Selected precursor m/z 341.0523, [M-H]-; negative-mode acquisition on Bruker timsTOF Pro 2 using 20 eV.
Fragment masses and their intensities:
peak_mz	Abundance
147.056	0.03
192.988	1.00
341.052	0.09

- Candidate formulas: C18H15ClN2OS (+0.6 ppm), C7H18Cl2F2N6OS (-3.6 ppm), C17H20Cl2OS (-4.7 ppm), C18H12ClFN2O2 (+7.1 ppm), C12H13F3O8 (+9.7 ppm); 122 CHNOPSFCl formulas within 10 ppm
- Empirical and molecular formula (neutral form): C18H15ClN2OS
- What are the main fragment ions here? 192.988 C10H6ClS-
- Compound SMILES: CC(NC(=O)c1ccc(-c2ccc(Cl)cc2)s1)c1cccnc1
